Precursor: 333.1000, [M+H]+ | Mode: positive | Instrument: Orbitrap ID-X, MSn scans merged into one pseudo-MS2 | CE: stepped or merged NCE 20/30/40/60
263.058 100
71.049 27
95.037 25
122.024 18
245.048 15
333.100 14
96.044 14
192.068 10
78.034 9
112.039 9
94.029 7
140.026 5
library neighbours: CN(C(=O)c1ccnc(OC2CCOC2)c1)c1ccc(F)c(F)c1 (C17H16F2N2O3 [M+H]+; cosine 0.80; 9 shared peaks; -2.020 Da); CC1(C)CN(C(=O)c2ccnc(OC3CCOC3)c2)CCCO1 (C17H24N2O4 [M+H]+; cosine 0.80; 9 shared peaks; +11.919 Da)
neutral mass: 332.0928
formula: C17H17ClN2O3
fragments: 263.058 C13H12ClN2O2+, 122.024 C6H4NO2+, 71.049 C4H7O+
smiles: Cc1ccc(Cl)cc1NC(=O)c1ccnc(OC2CCOC2)c1
